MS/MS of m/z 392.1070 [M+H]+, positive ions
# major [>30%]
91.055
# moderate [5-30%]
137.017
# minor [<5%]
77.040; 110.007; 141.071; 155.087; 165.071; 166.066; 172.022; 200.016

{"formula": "C21H17N3O3S", "precursor_ion": "C21H18N3O3S+", "fragments": "137.017 C6H5N2S+; 91.055 C7H7+", "groups": "amide, benzene ring, thiophene", "smiles": "n1c(-c2ccsc2)noc1COc1cccc(C(=O)NCc2ccccc2)c1", "instrument": "Bruker timsTOF Pro 2", "collision_energy": "60 eV", "ccs": "189.8"}
